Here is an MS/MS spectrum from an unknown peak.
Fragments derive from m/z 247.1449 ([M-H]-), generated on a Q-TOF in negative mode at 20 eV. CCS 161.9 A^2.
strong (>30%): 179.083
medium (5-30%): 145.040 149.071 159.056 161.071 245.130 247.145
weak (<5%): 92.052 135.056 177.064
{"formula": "C14H20N2O2", "smiles": "C=CCCCNc1ccccc1C(=O)NCCO"}
